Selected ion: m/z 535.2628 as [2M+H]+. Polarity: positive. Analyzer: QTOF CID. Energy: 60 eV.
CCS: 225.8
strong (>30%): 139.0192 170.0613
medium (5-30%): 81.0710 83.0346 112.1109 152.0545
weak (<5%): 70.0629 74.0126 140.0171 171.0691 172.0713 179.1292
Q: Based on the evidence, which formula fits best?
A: C14H18FNO3
Q: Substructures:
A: amide; phenol; alcohol; benzene ring; aryl fluoride
Q: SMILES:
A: CN(C(=O)c1ccc(O)cc1F)C1CCC(O)CC1
